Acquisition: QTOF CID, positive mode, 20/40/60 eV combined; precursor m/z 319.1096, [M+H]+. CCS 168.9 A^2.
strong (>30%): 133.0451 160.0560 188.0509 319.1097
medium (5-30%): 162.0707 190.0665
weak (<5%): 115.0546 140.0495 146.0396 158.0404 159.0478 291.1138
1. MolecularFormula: C16H15FN2O4
2. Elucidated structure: Cc1nc2cc(F)ccc2cc1C(=O)N1CCOC(C(=O)O)C1
